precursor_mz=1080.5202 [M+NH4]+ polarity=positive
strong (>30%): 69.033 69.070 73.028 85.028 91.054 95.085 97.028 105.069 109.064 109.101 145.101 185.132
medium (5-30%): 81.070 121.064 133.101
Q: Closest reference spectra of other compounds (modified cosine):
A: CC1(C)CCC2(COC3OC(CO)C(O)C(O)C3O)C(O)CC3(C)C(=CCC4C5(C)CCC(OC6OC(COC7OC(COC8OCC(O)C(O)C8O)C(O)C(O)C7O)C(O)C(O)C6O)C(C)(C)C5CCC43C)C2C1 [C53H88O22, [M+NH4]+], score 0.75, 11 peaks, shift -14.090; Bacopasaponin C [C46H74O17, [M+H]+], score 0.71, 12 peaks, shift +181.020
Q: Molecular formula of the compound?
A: C50H78O24
Q: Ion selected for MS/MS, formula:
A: C50H82NO24+
Q: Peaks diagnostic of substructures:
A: 69.070 = prenyl cation
Q: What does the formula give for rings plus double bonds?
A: 12
Q: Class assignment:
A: Lipids and lipid-like molecules > Steroids and steroid derivatives > Steroidal glycosides
Q: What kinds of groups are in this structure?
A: ketone, alcohol, glycoside, steroid-type tetracycle
Q: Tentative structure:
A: CC1CCC2(OC1)OC1CC3C4CCC5CC(OC6OC(CO)C(OC7OC(CO)C(O)C(OC8OCC(O)C(O)C8O)C7OC7OC(CO)C(O)C(O)C7O)C(O)C6O)C(O)CC5(C)C4=CC(=O)C3(C)C1C2C
Q: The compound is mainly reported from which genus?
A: Hosta
Q: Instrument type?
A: Orbitrap ID-X
Q: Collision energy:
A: NCE 60
